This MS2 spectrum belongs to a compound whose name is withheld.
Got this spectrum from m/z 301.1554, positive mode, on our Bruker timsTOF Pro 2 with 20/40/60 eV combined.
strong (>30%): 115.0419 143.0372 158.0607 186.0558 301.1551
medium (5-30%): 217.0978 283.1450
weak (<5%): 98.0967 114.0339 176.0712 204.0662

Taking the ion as [M+H]+, the neutral mass is 301.1554 - 1.0073 = 300.1481 Da.
With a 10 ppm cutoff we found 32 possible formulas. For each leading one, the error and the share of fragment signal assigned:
C9H22ClFN6O2 +1.5 ppm, 56%
C8H22FN6O3P +2.1 ppm, 60%
C17H20N2O3 +2.4 ppm, 100%
C11H21N6O2P +5.9 ppm, 47%
C10H17FN8O2 +7.6 ppm, 61%
Fragments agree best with C17H20N2O3, which has 9 rings plus double bonds and a +2.4 ppm error.
Fragment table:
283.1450 C17H19N2O2+, loss of water (H2O)
217.0978 C12H13N2O2+, loss of C5H8O
186.0558 C11H8NO2+, loss of C6H13NO
158.0607 C10H8NO+, loss of C7H13NO2
143.0372 C9H5NO+, loss of C8H16NO2
115.0419 C8H5N+, loss of C9H16NO3
98.0967 C6H12N+, loss of C11H9NO3
For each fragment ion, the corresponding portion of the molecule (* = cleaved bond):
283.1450 *C1CC(CN(C)C(=O)c2cc3ccccc3c(OC)n2)C1
217.0978 *N(C)C(=O)c1cc2ccccc2c(OC)n1
186.0558 *C(=O)c1cc2ccccc2c(OC)n1
158.0607 *c1cc2ccccc2c(OC)n1
Best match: COc1nc(C(=O)N(C)CC2CC(O)C2)cc2ccccc12 [C17H20N2O3]
